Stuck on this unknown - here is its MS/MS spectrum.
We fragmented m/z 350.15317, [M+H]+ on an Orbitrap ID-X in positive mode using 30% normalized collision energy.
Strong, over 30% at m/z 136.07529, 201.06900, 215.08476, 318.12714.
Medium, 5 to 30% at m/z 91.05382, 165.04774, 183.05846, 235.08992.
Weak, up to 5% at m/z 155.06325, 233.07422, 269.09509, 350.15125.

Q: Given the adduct [M+H]+, what is the neutral mass? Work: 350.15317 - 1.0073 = 349.1459 Da.
Of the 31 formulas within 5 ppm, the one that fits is C17H23N3O3S (-0.3 ppm, RDBE 8).
Formulas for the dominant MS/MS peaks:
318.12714 C16H20N3O2S+, loss of methanol (CH4O)
235.08992 C12H15N2OS+, loss of C5H9NO2
233.07422 C12H13N2OS+, loss of C5H11NO2
215.08476 C9H15N2O2S+, loss of C8H9NO
201.06900 C8H13N2O2S+, loss of C9H11NO
183.05846 C8H11N2OS+, loss of C9H13NO2
165.04774 C8H9N2S+, loss of C9H15NO3
136.07529 C8H10NO+, loss of C9H14N2O2S
91.05382 C7H7+, loss of C10H17N3O3S
Proposed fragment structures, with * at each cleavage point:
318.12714 *C(=O)c1nc(NC(=O)CCCn2cccc2)sc1CC(C)C
215.08476 *Nc1nc(C(=O)OC)c(CC(C)C)s1
136.07529 *C(=O)CCCn1cccc1
Candidate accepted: COC(=O)c1nc(NC(=O)CCCn2cccc2)sc1CC(C)C, C17H23N3O3S.
